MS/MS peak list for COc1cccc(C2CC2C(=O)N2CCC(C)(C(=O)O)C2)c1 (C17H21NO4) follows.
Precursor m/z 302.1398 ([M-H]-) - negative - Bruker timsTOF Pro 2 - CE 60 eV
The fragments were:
92.027:110 114.034:103 117.037:204 131.049:999 131.057:135 133.065:124 145.029:261 158.035:126 158.039:126 160.055:152 208.092:104
